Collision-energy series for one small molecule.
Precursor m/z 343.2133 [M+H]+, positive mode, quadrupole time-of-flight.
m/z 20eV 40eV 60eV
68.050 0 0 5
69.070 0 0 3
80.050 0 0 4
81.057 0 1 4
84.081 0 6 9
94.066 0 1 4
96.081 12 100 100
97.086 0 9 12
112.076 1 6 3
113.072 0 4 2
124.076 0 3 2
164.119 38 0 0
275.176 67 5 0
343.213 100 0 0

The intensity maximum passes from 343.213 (C19H27N4O2+) at low energy to 96.081 (C6H10N+) at high energy.
Determine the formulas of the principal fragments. 275.176 C16H23N2O2+; 164.119 C9H14N3+; 96.081 C6H10N+. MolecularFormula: C19H26N4O2. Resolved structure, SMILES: Cc1cccc(OCCNC(=O)CN2CCCC2Cn2cccn2)c1. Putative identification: N-[2-(3-methylphenoxy)ethyl]-2-{2-[(1H-pyrazol-1-yl)methyl]pyrrolidin-1-yl}acetamide.
